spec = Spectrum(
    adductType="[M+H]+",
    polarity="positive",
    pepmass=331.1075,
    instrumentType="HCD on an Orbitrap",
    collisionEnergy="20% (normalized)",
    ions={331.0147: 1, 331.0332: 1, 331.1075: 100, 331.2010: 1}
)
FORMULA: C20H14N2O3
RDBE: 15
